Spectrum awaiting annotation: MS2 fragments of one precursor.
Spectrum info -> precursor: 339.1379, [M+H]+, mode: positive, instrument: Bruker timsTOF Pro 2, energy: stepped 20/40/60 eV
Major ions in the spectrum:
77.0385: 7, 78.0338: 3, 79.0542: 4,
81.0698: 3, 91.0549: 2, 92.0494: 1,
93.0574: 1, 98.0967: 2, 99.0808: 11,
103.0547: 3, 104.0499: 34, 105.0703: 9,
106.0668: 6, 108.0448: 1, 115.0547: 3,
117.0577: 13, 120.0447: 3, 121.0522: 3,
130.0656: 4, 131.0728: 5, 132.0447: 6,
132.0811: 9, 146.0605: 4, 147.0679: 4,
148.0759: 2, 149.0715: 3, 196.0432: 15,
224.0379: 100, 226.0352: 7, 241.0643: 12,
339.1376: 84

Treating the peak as [M+H]+ leaves a neutral of 339.1379 - 1.0073 = 338.1306 Da.
Formula: C16H22N2O4S, +1.8 ppm, RDBE 7 (one of 66 candidates at 10 ppm).
Reading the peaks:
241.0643 C10H13N2O3S+, loss of C6H10O
224.0379 C10H10NO3S+, loss of C6H13NO
196.0432 C9H10NO2S+, loss of C7H13NO2
132.0811 C9H10N+, loss of C7H13NO4S
132.0447 C8H6NO+, loss of C8H17NO3S
117.0577 C8H7N+, loss of C8H16NO4S
104.0499 C7H6N+, loss of C9H17NO4S
99.0808 C6H11O+, loss of C10H12N2O3S
77.0385 C6H5+, loss of C10H18N2O4S; phenyl
Substructure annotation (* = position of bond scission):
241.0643 *NC(=O)c1cccc(N2CCCS2(=O)=O)c1
224.0379 *C(=O)c1cccc(N2CCCS2(=O)=O)c1
196.0432 *c1cccc(N2CCCS2(=O)=O)c1
99.0808 *C(C)C1CCCO1
Output: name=3-(1,1-dioxo-1lambda6,2-thiazolidin-2-yl)-N-[1-(oxolan-2-yl)ethyl]benzamide; formula=C16H22N2O4S; smiles=CC(NC(=O)c1cccc(N2CCCS2(=O)=O)c1)C1CCCO1
